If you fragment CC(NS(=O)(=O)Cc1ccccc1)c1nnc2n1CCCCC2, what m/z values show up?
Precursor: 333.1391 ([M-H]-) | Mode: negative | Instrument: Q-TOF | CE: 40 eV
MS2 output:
m/z, интенсивность [%]
63.964, 100
104.989, 48
224.073, 47
196.043, 32
155.017, 21
77.978, 7
91.056, 7
